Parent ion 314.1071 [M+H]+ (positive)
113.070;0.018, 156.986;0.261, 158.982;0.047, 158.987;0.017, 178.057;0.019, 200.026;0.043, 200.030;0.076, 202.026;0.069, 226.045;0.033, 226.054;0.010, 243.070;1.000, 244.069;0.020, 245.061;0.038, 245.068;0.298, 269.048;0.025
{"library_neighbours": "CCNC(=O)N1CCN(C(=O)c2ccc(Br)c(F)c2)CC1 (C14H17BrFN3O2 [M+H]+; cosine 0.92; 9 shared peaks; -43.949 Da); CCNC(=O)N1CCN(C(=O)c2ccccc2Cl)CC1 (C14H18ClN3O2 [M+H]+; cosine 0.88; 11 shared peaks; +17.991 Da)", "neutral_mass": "313.0993", "formula": "C14H17ClFN3O2", "precursor_ion": "C14H18ClFN3O2+", "groups": "amide, urea, benzene ring, piperazine, aryl fluoride, aryl chloride", "smiles": "CCNC(=O)N1CCN(C(=O)c2cc(Cl)ccc2F)CC1", "instrument": "Bruker timsTOF Pro 2", "collision_energy": "20 eV", "ccs": "168.5"}
